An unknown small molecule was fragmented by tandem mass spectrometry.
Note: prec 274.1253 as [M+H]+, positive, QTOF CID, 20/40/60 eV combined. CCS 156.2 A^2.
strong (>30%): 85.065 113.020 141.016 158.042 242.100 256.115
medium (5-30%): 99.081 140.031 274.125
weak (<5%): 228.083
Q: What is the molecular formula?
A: C13H17F2NO3
Q: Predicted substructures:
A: amide, alcohol, methoxy, benzene ring, aryl fluoride
Q: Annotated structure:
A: COCC(C)(CCO)NC(=O)c1ccc(F)c(F)c1
